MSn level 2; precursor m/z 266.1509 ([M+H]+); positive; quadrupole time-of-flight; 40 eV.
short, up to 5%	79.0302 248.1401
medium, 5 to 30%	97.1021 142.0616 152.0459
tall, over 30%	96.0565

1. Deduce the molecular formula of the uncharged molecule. C13H19N3O3
2. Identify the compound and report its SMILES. CC1CCCC(C(=O)Nc2ccn(CC(=O)O)n2)C1
